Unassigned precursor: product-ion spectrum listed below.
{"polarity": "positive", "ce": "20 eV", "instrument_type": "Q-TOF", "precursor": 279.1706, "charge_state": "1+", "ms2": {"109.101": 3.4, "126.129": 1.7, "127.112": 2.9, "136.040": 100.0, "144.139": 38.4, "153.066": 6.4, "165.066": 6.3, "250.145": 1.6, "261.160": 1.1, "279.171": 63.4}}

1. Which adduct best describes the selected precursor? [M+H]+
2. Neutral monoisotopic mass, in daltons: 278.1630
3. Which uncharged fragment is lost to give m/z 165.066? C7H14O
4. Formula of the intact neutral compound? C15H22N2O3
5. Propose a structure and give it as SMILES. Cc1cc(=O)[nH]cc1C(=O)NCC1CCOC1C(C)C
